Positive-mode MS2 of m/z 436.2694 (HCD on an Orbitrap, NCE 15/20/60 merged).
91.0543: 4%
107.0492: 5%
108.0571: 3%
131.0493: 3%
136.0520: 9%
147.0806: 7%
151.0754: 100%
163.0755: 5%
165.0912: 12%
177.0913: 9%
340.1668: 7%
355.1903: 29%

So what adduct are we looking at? [M+NH4]+. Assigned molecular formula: C24H34O6. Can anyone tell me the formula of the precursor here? C24H38NO6+. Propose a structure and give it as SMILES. c1(OC)ccc(CC(COC)C(COC)Cc2ccc(OC)c(OC)c2)cc1OC. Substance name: Phyllanthin. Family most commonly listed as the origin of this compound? Phyllanthaceae.
